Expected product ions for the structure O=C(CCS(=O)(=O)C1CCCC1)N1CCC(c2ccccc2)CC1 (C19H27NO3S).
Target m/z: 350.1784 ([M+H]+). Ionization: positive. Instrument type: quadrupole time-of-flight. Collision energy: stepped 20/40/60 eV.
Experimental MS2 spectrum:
91.0544  16 C7H7+; 102.9849  15 C3H3O2S+; 120.9955  15 C3H5O3S+; 145.1015  16 C11H13+; 162.1281  55 C11H16N+; 216.1385  73 C14H18NO+; 264.1056  30 C14H18NO2S+; 350.1790  100 C19H28NO3S+
